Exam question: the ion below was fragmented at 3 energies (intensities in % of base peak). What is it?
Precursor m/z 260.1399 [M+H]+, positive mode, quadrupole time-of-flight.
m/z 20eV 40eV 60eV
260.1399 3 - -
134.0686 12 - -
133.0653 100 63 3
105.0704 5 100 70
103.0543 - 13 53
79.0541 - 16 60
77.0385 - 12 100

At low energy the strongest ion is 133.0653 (C9H9O+), but at high energy 77.0385 (C6H5+) outgrows it.
Q: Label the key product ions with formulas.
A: 133.0653 C9H9O+, 105.0704 C8H9+, 103.0543 C8H7+, 77.0385 C6H5+
Q: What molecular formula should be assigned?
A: C14H17N3O2
Q: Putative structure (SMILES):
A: Cc1cc(C)cc(C(=O)N(C)CCc2ncon2)c1
